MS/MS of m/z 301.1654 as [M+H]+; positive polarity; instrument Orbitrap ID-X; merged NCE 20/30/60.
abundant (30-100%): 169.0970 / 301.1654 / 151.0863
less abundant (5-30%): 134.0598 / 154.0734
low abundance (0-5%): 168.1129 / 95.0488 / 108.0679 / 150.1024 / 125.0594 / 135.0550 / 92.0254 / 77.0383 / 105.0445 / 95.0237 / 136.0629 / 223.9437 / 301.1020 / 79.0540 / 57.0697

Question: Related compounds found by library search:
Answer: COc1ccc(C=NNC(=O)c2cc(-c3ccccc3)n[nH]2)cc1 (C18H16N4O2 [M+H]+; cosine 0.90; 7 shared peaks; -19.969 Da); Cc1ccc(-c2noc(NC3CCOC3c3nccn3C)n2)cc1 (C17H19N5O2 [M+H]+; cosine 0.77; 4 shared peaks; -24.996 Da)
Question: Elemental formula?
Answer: C16H20N4O2
Question: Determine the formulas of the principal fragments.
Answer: 168.1129 C8H14N3O+; 151.0863 C8H11N2O+; 134.0598 C8H8NO+; 108.0679 C6H8N2+; 95.0488 C6H7O+
Question: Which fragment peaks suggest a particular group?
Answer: 77.0383 = phenyl
Question: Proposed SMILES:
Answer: c1(C(C)(C)C)cc(C(=O)NN=Cc2ccc(OC)cc2)n[nH]1
